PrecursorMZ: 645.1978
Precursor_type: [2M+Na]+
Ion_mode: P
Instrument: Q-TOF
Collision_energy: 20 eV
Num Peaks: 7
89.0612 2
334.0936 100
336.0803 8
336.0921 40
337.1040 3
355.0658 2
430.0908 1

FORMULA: C14H18ClN3O3
SMILES: CC(C)c1ncc(Cl)c(C(=O)N2CCC(C)(C(=O)O)C2)n1
NAME: 1-[5-chloro-2-(propan-2-yl)pyrimidine-4-carbonyl]-3-methylpyrrolidine-3-carboxylic acid
